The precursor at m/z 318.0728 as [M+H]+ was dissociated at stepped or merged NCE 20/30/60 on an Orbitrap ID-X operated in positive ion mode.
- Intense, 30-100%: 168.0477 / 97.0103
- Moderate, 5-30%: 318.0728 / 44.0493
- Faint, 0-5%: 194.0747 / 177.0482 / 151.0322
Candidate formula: C15H15N3OS2
Molecular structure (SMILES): O=C(Cc1cccs1)NCCn1ccc(-c2ccsc2)n1
